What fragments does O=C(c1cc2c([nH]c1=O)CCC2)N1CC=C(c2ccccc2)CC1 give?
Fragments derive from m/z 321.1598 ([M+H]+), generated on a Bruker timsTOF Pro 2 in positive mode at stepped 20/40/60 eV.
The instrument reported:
+++ [over 30%]: m/z 162.0555 [C9H8NO2+] / 143.0860 [C11H11+] / 128.0624 [C10H8+]
++ [5 to 30%]: m/z 191.0821 [C10H11N2O2+] / 134.0604 [C8H8NO+] / 127.0547 [C10H7+]
+ [up to 5%]: m/z 115.0545 [C9H7+] / 79.0546 [C6H7+] / 106.0655 [C7H8N+] / 91.0544 / 77.0387 [C6H5+]
CCS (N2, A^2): 183.0
